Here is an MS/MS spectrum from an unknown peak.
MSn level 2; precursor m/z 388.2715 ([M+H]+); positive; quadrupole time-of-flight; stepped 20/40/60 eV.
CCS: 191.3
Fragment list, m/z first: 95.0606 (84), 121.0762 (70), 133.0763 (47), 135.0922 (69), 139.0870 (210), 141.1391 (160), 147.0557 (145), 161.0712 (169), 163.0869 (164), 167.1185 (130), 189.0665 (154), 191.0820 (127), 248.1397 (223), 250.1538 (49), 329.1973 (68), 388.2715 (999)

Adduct [M+H]+ -> M = 388.2715 - 1.0073 = 387.2642 Da
Tolerance 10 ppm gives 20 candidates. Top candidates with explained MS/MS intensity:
C18H34FN5O3 -0.9 ppm, 39%
C21H33N5O2 +2.1 ppm, 97%
C19H38N3O3P -2.2 ppm, 39%
C16H34ClN9 +4.3 ppm, 64%
C18H37N5O2S -6.6 ppm, 39%
Assigned: C21H33N5O2; ppm error +2.1; rings + double bonds 8.
The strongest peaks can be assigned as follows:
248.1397 C13H18N3O2+, loss of C8H16N2
191.0820 C10H11N2O2+, loss of C11H23N3
189.0665 C10H9N2O2+, loss of C11H25N3
167.1185 C9H15N2O+, loss of C12H19N3O
163.0869 C9H11N2O+, loss of C12H23N3O
161.0712 C9H9N2O+, loss of C12H25N3O
147.0557 C8H7N2O+, loss of C13H27N3O
141.1391 C8H17N2+, loss of C13H17N3O2
139.0870 C7H11N2O+, loss of C14H23N3O
Candidate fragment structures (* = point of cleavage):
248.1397 *C(=O)C1CCC(=O)N(CCC)C1c1cncn1C
167.1185 *C(=O)N1C2CCC1CN(C)CC2
141.1391 *N1C2CCC1CN(C)CC2
Formula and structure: C21H33N5O2; CCCN1C(=O)CCC(C(=O)N2C3CCC2CN(C)CC3)C1c1cncn1C
